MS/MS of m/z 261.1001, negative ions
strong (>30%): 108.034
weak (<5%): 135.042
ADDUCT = [M-H]-
FORMULA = C12H14N4O3
SMILES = c1cc(NC(=O)NCc2cc(C)no2)cnc1OC
INSTRUMENT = Bruker timsTOF Pro 2
COLLISION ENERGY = 60 eV
CCS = 164.5
